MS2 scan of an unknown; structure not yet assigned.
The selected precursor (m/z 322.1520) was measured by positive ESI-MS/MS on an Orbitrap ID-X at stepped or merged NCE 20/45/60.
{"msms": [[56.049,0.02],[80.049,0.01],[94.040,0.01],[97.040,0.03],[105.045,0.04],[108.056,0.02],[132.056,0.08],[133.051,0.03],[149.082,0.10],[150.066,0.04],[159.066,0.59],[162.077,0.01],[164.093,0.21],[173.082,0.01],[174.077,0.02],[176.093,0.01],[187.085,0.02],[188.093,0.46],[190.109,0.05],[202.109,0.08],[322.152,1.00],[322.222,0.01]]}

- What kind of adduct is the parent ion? [M+H]+
- Product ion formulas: 188.093 C9H10N5+; 164.093 C7H10N5+; 159.066 C8H7N4+
- Which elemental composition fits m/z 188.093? C9H10N5+
- Which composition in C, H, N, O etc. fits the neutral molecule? C15H15N9
- Does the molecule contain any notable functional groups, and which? aniline nitrogen, nitrile, imidazole, pyrimidine
- Structure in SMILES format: c1nc2c(N(C)C3CN(c4nccnc4C#N)C3)ncnc2n1C
